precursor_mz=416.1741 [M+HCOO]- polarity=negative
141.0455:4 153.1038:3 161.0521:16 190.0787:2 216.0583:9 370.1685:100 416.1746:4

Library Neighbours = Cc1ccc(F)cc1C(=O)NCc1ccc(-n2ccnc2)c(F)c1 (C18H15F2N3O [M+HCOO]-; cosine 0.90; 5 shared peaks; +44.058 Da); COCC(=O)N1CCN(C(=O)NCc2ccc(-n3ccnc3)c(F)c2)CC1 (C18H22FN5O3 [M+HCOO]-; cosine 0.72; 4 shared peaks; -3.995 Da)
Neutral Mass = 371.1758
Formula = C19H22FN5O2
Fragments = 370.1685 C19H21FN5O2-, 216.0583 C11H7FN3O-, 161.0521 C9H6FN2-, 141.0455 C9H5N2-
Groups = lactam; urea; benzene ring; imidazole; aryl fluoride
Smiles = O=C1CCC(NC(=O)NCc2ccc(-n3ccnc3)c(F)c2)C(C2CC2)N1
Instrument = Bruker timsTOF Pro 2
Collision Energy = 20/40/60 eV combined
Ccs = 202.8
